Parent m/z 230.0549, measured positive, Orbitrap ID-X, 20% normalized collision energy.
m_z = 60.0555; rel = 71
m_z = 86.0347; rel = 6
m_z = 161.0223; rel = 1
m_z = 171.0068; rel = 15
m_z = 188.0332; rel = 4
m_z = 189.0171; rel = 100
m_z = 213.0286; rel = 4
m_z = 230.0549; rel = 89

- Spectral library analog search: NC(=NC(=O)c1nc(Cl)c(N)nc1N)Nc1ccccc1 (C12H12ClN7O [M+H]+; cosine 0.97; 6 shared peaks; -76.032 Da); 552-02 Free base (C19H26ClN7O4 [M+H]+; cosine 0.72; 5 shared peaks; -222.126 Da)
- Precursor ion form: [M+H]+
- How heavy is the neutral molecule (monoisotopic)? 229.0479
- MolecularFormula: C6H8ClN7O
- So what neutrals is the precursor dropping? H3N (ammonia) to 213.0286
- Which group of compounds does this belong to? Organoheterocyclic compounds > Diazines > Pyrazines
- Which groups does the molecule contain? guanidine; aryl chloride
- Structure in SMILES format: NC(N)=NC(=O)c1nc(Cl)c(N)nc1N
- Molecule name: Amiloride
